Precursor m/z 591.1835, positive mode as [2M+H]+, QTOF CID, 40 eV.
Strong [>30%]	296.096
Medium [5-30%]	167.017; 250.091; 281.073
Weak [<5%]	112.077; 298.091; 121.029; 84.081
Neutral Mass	295.0878
Formula	C14H17NO4S
Fragments	296.096 C14H18NO4S+; 250.091 C13H16NO2S+; 167.017 C8H7O2S+; 112.077 C6H10NO+
Smiles	CS(=O)c1ccc(C(=O)N2CCC(C)(C(=O)O)C2)cc1
